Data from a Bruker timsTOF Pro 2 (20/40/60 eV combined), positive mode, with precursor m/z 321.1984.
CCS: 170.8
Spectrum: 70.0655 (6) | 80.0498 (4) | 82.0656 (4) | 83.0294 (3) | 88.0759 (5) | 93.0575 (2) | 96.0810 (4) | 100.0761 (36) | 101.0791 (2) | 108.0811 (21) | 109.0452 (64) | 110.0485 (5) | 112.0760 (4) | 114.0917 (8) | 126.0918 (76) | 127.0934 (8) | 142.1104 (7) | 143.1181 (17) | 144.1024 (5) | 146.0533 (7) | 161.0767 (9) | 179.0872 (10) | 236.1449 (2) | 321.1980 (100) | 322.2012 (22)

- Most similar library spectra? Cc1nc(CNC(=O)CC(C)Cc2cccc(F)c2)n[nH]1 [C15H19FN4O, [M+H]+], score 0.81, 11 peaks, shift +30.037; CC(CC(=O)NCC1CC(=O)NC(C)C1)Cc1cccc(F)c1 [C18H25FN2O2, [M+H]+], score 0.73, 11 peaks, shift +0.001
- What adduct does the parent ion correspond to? [M+H]+
- Formulas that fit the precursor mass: C18H25FN2O2 (+3.5 ppm), C13H23F3N6 (-7.8 ppm), C13H28N4O3S (+9.1 ppm); 21 CHNOPSFCl formulas within 10 ppm
- Top-ranked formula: C18H25FN2O2
- Fragment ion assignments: 179.0872 C11H12FO+, 161.0767 C11H10F+, 143.1181 C7H15N2O+, 126.0918 C7H12NO+, 114.0917 C6H12NO+, 109.0452 C7H6F+, 108.0811 C7H10N+, 100.0761 C5H10NO+
- Detected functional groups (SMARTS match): amide; alcohol; tertiary amine; benzene ring; pyrrolidine; aryl fluoride
- Structure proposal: CC(CC(=O)N1CC(N2CCC(O)C2)C1)Cc1cccc(F)c1
